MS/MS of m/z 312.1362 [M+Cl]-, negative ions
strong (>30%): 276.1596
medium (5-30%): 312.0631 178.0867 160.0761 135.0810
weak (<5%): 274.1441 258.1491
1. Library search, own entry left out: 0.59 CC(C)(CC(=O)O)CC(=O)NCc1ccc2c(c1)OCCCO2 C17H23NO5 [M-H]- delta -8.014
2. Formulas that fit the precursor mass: C10H24N5O2P (+0.1 ppm), C9H20FN7O2 (+2.0 ppm), C16H23NO3 (-3.6 ppm); 5 CHNOPSFCl formulas within 5 ppm
3. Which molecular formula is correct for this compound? C16H23NO3
4. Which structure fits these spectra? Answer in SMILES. CC(C)c1ccc(C(=O)NC2CCCCC2O)c(O)c1
5. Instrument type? Orbitrap ID-X
6. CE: merged NCE 15/20/60
